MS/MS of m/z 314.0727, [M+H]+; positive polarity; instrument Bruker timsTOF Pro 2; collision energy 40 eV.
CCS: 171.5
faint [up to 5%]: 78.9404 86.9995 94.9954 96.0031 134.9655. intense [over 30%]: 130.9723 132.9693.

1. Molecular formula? C13H16ClN3O2S
2. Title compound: 2-{[(5-chlorothiophen-2-yl)methyl](methyl)amino}-N-(3-methyl-1,2-oxazol-5-yl)propanamide
3. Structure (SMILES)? Cc1cc(NC(=O)C(C)N(C)Cc2ccc(Cl)s2)on1
